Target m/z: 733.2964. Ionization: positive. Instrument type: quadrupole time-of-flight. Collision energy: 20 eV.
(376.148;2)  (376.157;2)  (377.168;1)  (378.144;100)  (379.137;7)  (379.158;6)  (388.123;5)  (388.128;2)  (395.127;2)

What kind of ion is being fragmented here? [2M+Na]+. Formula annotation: C19H21N3O4. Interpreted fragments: 378.144 C19H21N3NaO4+.
